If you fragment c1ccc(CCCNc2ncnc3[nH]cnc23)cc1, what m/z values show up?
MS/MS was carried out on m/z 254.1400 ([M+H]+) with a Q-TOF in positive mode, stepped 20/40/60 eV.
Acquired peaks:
moz = [65.039, 91.055, 108.043, 119.036, 135.054, 136.062, 254.141]
rel_int = [3, 69, 3, 10, 3, 17, 100]
annotation = ["", "C7H7+", "", "C5H3N4+", "C5H5N5+", "C5H6N5+", "C14H16N5+"]
